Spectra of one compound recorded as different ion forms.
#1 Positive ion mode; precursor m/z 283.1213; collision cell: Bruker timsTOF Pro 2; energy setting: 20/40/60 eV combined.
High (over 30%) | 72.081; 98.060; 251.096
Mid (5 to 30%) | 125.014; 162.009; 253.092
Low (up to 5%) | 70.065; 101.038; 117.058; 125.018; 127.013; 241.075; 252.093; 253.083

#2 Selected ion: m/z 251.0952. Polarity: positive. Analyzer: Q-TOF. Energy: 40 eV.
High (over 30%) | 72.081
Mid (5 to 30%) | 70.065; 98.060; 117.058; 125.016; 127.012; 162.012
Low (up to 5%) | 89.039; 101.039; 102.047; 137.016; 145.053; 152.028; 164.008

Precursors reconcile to 282.1140 from 283.1213 as [M+H]+, 282.1141 from 251.0952 as [M+H-CH3OH]+.
Formula	C14H19ClN2O2
Fragments	from the [M+H]+ precursor, 251.096 C13H16ClN2O+, 98.060 C5H8NO+, 72.081 C4H10N+
Smiles	COC(CNC(=O)N(C)C1CC1)c1ccc(Cl)cc1
